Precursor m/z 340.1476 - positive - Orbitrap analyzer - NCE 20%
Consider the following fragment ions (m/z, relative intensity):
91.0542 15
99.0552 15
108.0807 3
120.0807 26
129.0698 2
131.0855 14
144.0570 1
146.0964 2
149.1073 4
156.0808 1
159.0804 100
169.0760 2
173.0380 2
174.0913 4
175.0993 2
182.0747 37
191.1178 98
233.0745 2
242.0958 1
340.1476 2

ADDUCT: [M+H]+
FORMULA: C19H21N3OS
SMILES: Cc1ccc(C2CC2C(=O)NNC(=S)NCc2ccccc2)cc1
